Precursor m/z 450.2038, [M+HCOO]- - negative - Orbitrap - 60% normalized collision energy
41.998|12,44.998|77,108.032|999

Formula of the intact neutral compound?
C24H27N3O3
What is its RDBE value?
13
Present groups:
urea; benzene ring; pyridine
Propose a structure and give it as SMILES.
CC(C)(COCc1ccccc1)NC(=O)Nc1ccc(=O)n(Cc2ccccc2)c1
